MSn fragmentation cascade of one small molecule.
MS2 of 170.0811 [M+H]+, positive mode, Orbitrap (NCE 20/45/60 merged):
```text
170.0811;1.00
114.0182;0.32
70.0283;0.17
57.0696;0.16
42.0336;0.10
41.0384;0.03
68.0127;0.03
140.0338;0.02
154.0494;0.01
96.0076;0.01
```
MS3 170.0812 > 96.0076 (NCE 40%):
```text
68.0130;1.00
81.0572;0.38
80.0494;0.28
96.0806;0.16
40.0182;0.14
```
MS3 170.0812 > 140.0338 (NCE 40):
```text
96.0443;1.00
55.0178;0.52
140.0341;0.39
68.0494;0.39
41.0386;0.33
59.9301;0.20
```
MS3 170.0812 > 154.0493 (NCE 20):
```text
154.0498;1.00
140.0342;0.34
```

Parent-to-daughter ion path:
C8H12NO3+ -(C4H10O)-> C4H2NO2+
C8H12NO3+ -(C2H6)-> C6H6NO3+
C8H12NO3+ -(CH4)-> C7H8NO3+
1. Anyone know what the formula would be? C8H11NO3
2. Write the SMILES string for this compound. O=C(O)c1cnc(C(C)(C)C)o1
